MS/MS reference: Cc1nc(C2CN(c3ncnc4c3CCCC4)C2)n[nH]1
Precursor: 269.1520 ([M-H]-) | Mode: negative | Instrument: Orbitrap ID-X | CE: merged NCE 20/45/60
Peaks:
strong (>30%): 269.1520 [C14H17N6-] 108.0562 [C5H6N3-]
medium (5-30%): 96.0562 [C4H6N3-] 148.0874 [C8H10N3-] 174.1030 [C10H12N3-]
weak (<5%): 146.0717 [C8H8N3-] 147.0921 [C9H11N2-]
